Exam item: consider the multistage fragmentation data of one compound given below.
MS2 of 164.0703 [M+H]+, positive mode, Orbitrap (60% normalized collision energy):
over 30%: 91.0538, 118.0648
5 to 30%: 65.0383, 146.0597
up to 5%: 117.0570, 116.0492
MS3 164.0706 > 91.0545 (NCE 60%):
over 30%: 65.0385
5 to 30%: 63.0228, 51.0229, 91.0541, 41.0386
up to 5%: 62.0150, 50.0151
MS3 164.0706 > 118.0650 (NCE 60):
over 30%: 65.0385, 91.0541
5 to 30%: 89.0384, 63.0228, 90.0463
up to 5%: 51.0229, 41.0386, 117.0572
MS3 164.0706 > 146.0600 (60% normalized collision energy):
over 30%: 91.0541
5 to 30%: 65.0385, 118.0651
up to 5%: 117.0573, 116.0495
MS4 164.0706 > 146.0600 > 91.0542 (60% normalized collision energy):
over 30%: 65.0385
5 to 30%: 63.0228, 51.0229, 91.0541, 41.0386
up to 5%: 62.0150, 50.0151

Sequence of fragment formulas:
C9H10NO2+ -(C2H3NO2)-> C7H7+
C9H10NO2+ -(CH2O2)-> C8H8N+
C9H10NO2+ -(H2O)-> C9H8NO+ -(C2HNO)-> C7H7+
Neutral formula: C9H9NO2. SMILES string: O=C(O)c1cccc2c1NCC2.
